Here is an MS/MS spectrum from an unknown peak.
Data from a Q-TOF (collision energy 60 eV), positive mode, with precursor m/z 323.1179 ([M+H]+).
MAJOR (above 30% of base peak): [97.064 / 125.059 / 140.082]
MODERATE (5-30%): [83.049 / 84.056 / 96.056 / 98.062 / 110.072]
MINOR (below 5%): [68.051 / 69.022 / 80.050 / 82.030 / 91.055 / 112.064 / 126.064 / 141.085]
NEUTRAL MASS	322.1100
PRECURSOR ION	C14H19N4O3S+
FRAGMENTS	140.082 C6H10N3O+; 110.072 C5H8N3+; 96.056 C4H6N3+; 91.055 C7H7+; 84.056 C3H6N3+; 68.051 C4H6N+
FORMULA	C14H18N4O3S
RDBE	8
SMILES	COC1(c2cnnn2C)CN(S(=O)(=O)c2cccc(C)c2)C1
